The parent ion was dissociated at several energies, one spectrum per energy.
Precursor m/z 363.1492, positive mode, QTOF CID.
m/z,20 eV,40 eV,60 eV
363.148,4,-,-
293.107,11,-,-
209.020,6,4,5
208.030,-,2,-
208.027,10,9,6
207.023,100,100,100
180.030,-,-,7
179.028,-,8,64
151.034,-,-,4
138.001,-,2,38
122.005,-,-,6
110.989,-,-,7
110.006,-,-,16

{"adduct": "[M+H]+", "formula": "C17H22N4O3S", "name": "3,5-dimethyl-6-[4-(2-methylpropanoyl)piperazine-1-carbonyl]-3H,4H-thieno[2,3-d]pyrimidin-4-one", "smiles": "Cc1c(C(=O)N2CCN(C(=O)C(C)C)CC2)sc2ncn(C)c(=O)c12"}
